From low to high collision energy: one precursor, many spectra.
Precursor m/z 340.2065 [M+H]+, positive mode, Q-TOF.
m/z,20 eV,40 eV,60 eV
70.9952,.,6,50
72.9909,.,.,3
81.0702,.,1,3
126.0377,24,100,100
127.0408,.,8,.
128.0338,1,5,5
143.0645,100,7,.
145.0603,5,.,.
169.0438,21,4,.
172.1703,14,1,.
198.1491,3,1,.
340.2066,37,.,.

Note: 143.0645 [C6H11N2S+] is the top peak at low CE, replaced by 126.0377 [C6H8NS+] once the energy is high.
1. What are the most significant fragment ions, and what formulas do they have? 172.1703 C10H22NO+; 169.0438 C7H9N2OS+; 143.0645 C6H11N2S+; 126.0377 C6H8NS+
2. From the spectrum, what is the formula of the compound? C17H29N3O2S
3. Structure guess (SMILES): CCc1nc(CNC(=O)NCC2CCCOC2C(C)(C)C)cs1
